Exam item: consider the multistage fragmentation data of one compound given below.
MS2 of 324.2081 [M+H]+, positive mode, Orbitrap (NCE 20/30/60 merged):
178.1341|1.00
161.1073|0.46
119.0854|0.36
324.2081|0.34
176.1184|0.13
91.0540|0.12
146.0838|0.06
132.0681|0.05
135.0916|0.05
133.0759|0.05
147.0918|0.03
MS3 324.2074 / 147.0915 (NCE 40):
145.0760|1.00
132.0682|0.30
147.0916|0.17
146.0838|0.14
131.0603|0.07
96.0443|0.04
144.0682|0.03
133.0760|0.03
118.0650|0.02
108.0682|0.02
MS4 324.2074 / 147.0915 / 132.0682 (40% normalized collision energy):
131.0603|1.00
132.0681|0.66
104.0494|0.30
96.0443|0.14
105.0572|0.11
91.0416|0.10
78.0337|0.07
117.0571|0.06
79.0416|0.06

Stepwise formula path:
C20H26N3O+, minus C11H15NO gives C9H11N2+, minus CH3 gives C8H8N2+
{"formula": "C20H25N3O", "smiles": "CCc1ccc(CC(=O)N2CCC(c3nccc(C)n3)CC2)cc1"}
